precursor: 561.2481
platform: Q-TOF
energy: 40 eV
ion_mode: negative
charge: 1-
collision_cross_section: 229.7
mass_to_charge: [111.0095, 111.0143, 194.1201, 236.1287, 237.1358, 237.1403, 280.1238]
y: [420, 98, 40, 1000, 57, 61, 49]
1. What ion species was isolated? [2M-H]-
2. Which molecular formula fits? C14H19NO5
3. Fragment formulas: 236.1287 C13H18NO3-, 194.1201 C11H16NO2-, 111.0095 C5H3O3-
4. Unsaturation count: 6
5. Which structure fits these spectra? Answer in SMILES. CC(C)CC1COCCN1C(=O)c1ccc(C(=O)O)o1
